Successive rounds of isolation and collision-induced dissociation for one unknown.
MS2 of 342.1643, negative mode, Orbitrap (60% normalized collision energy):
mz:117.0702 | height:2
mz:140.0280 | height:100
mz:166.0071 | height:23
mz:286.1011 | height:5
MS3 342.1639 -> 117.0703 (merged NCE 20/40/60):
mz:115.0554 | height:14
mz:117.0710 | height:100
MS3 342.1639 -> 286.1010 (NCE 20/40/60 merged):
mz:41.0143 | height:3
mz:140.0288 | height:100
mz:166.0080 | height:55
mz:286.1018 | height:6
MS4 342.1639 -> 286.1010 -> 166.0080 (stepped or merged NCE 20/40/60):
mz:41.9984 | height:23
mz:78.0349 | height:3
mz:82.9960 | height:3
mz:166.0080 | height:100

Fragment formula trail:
C19H24N3OS- -(C10H15N3OS)-> C9H9-
C19H24N3OS- -(C4H8)-> C15H16N3OS- -(C9H12)-> C6H4N3OS-
How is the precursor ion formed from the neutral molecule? [M-H]-
Predicted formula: C19H25N3OS
Inferred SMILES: O=C(Nc1c2c(nn1C(C)(C)C)CSC2)C(CC)c1ccccc1
